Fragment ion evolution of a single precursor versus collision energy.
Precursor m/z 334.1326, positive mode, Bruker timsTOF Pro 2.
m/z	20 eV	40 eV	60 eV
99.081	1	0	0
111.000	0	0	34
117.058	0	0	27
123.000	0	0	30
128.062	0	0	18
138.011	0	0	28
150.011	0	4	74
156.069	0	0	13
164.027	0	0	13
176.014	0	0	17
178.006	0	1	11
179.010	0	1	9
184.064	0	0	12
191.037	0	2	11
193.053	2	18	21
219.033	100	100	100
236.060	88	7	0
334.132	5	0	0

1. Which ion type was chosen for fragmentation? [M+H]+
2. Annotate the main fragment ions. 236.060 C11H11ClN3O+, 219.033 C11H8ClN2O+, 193.053 C10H10ClN2+, 191.037 C10H8ClN2+, 156.069 C10H8N2+, 111.000 C6H4Cl+
3. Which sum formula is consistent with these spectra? C17H20ClN3O2
4. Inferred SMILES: Cc1nn(-c2ccc(Cl)cc2)cc1C(=O)NC1(C)CCOCC1
